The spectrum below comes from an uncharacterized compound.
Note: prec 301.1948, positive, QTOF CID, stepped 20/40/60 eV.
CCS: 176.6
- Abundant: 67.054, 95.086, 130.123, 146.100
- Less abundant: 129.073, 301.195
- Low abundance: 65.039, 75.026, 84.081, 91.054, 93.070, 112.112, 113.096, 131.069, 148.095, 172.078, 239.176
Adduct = [M+H]+
Formula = C15H28N2O2S
Smiles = CCSC1CCC(NC(=O)NC2CCCCC2CO)C1
